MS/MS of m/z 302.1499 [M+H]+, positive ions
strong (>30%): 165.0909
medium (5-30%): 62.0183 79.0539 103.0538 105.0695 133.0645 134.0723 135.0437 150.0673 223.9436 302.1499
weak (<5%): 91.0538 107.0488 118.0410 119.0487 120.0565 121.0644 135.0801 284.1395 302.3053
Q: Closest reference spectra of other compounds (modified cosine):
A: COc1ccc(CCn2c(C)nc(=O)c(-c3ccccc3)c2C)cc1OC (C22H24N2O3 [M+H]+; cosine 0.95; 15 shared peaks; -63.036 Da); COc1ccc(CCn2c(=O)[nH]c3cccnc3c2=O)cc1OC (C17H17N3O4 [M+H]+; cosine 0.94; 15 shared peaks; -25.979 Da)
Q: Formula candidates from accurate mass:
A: C16H19N3O3 (-0.1 ppm), C12H23F3NO2P (+2.6 ppm), C11H19F4N3O2 (+4.3 ppm); 14 CHNOPSFCl formulas within 5 ppm
Q: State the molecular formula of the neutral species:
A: C16H19N3O3
Q: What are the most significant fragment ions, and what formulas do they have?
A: 165.0909 C10H13O2+, 135.0437 C8H7O2+, 105.0695 C8H9+
Q: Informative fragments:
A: 121.0644 = methoxybenzyl, 107.0488 = hydroxybenzyl, 91.0538 = benzyl/tropylium
Q: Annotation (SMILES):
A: COc1ccc(CCNC(=O)c2cncc(C)n2)cc1OC
Q: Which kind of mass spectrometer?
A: Orbitrap ID-X
Q: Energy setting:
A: NCE 20/30/60 merged
